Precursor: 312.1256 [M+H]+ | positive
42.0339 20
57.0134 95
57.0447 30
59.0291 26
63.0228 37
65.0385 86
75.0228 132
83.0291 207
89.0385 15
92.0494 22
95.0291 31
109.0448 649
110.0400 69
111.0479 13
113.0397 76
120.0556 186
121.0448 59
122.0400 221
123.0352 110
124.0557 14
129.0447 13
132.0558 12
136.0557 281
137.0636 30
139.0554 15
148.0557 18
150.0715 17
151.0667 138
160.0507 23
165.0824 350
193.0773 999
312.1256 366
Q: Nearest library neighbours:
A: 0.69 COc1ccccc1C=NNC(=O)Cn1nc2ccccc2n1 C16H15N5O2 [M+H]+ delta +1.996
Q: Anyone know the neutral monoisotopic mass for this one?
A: 311.1182
Q: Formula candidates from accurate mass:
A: C16H14FN5O (+0.3 ppm), C8H16ClF2N9 (-0.6 ppm), C15H18FNO5 (+4.6 ppm); 16 CHNOPSFCl formulas within 5 ppm
Q: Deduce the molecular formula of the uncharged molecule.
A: C16H14FN5O
Q: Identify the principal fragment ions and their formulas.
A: 193.0773 C10H10FN2O+; 165.0824 C9H10FN2+; 151.0667 C8H8FN2+; 136.0557 C8H7FN+; 122.0400 C7H5FN+; 120.0556 C6H6N3+; 109.0448 C7H6F+; 75.0228 C6H3+
Q: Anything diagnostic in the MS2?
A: 109.0448 = fluorobenzyl
Q: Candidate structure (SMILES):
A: CC(=NNC(=O)Cn1nc2ccccc2n1)c1ccc(F)cc1
Q: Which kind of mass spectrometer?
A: Orbitrap ID-X, MSn scans merged into one pseudo-MS2
Q: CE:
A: merged NCE 20/30/40/60
